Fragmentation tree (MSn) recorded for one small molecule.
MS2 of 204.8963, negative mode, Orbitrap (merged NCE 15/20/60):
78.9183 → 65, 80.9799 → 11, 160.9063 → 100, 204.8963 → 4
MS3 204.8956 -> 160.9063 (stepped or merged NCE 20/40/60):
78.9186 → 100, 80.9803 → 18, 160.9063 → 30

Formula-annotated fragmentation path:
C5H2BrO2S- -(CO2)-> C4H2BrS-
ADDUCT: [M-H]-
FORMULA: C5H3BrO2S
SMILES: O=C(O)c1ccc(Br)s1
